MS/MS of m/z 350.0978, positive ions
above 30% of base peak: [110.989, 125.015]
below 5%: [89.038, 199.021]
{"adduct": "[M+H]+", "formula": "C18H20ClNO2S", "fragments": "125.015 C7H6Cl+; 110.989 C5H3OS+", "diagnostic_ions": "125.015 = chlorobenzyl", "smiles": "O=C(c1ccsc1)N1CCC(COCc2ccc(Cl)cc2)CC1", "instrument": "Orbitrap ID-X", "collision_energy": "NCE 60%"}
